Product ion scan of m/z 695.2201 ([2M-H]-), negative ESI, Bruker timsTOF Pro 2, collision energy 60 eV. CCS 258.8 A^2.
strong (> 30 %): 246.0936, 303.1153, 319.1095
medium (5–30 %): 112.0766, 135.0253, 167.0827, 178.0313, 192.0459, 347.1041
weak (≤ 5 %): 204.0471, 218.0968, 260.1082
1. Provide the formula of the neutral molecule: C17H17FN2O5
2. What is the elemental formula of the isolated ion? C34H33F2N4O10-
3. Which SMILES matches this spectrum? CNC(=O)C1CCC(C(=O)O)N(C(=O)c2coc3ccc(F)cc23)C1
